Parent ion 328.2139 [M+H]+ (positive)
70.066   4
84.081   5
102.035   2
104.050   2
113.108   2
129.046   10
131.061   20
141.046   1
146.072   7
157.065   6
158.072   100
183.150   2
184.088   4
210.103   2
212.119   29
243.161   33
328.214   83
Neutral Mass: 327.2059
Formula: C18H25N5O
Diagnostic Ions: 84.081 = tetrahydropyridinium (piperidine type)
Smiles: CC(C)NC(=O)N(C)C1CCN(c2ncnc3ccccc23)CC1
Instrument: Bruker timsTOF Pro 2
Collision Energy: 20/40/60 eV combined
Ccs: 181.1
